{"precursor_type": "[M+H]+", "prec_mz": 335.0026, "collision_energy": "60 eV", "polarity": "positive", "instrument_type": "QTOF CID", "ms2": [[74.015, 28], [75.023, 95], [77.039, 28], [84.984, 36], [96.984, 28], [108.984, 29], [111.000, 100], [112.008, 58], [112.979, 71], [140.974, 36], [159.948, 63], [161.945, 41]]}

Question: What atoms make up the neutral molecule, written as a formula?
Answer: C12H12Cl2N2O3S
Question: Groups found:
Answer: methoxy, benzene ring, pyrazole, aryl chloride
Question: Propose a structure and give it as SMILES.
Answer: COc1c(S(=O)(=O)n2nc(C)cc2C)ccc(Cl)c1Cl
Question: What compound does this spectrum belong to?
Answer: 1-(3,4-dichloro-2-methoxybenzenesulfonyl)-3,5-dimethyl-1H-pyrazole
